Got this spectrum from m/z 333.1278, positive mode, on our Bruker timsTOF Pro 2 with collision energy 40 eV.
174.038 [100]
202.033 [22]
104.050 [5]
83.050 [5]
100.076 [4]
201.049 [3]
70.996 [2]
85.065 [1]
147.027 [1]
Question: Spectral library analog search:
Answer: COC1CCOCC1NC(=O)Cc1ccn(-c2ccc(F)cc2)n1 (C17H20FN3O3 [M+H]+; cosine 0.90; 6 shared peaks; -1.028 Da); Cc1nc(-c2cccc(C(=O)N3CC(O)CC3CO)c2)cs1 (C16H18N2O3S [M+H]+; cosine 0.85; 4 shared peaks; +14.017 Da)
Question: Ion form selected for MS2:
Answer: [M+H]+
Question: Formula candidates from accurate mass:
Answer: C15H25O4PS (-1.8 ppm), C17H20N2O3S (+3.2 ppm), C15H17FN6S (-4.3 ppm), C11H20ClF3N4O2 (-6.5 ppm), C13H24Cl2F2N2O (-8.6 ppm); 74 CHNOPSFCl formulas within 10 ppm
Question: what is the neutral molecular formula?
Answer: C17H20N2O3S
Question: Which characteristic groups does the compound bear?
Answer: amide; methoxy; benzene ring; thiazole
Question: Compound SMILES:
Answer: s1cc(CC(=O)NC2COCCC2OC)nc1-c1ccccc1
Question: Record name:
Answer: rac-N-[(3R,4R)-4-methoxyoxan-3-yl]-2-(2-phenyl-1,3-thiazol-4-yl)acetamide
